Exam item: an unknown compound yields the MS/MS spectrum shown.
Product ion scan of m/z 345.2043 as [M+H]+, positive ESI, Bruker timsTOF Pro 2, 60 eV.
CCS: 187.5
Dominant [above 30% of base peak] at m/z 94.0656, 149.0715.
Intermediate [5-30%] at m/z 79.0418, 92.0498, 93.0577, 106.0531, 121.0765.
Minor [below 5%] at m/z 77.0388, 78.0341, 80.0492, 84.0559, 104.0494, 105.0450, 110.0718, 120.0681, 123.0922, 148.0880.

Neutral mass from [M+H]+: 345.2043 - 1.0073 = 344.1970 Da.
Accurate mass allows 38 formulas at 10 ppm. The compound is C17H24N6O2 (+2.8 ppm, 9 rings plus double bonds).
Interpretation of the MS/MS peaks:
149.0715 C8H9N2O+, loss of C9H16N4O
121.0765 C7H9N2+, loss of C10H16N4O2
106.0531 C6H6N2+, loss of C11H19N4O2
104.0494 C7H6N+, loss of C10H19N5O2
94.0656 C6H8N+, loss of C11H17N5O2
93.0577 C6H7N+, loss of C11H18N5O2
92.0498 C6H6N+, loss of C11H19N5O2
80.0492 C5H6N+, loss of C12H19N5O2
79.0418 C5H5N+, loss of C12H20N5O2
Rough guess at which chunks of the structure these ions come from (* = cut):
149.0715 *C(=O)c1ccc(N(C)C)nc1
121.0765 *c1ccc(N(C)C)nc1
80.0492 *c1ccc(*)nc1
79.0418 *c1ccc(*)nc1
Final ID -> CN(C)c1ccc(C(=O)NCC2CC(c3nncn3C)CC2O)cn1 | C17H24N6O2
